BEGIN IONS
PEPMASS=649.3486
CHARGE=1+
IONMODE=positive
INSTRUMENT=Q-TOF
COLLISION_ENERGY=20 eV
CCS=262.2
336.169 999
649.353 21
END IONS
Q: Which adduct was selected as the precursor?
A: [2M+Na]+
Q: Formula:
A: C18H23N3O2
Q: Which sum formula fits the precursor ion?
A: C36H46N6NaO4+
